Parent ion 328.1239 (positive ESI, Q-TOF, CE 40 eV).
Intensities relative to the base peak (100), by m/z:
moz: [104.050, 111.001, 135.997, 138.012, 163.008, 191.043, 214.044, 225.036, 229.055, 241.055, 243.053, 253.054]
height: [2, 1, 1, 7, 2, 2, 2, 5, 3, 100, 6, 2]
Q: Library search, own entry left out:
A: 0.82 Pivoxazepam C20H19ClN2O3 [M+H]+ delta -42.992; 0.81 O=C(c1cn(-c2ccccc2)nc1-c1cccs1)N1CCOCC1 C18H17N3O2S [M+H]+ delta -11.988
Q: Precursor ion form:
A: [M+H]+
Q: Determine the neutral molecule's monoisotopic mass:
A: 327.1154
Q: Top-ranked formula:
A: C16H17N5OS
Q: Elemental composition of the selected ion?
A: C16H18N5OS+
Q: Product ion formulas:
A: 241.055 C12H9N4S+; 229.055 C11H9N4S+; 138.012 C5H4N3S+
Q: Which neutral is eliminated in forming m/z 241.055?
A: C4H9NO
Q: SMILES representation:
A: CON(C)C1CN(c2ncnc3c(-c4ccccc4)nsc23)C1
